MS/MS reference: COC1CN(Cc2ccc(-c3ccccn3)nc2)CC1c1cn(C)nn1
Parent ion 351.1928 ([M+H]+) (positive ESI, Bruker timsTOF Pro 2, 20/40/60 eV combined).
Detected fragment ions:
115.0549   72
116.0519   27
126.0923   23
141.0581   219
142.0657   320
144.0816   84
157.0770   47
168.0691   64
169.0768   929
171.0926   1000
198.1033   23
351.1938   505
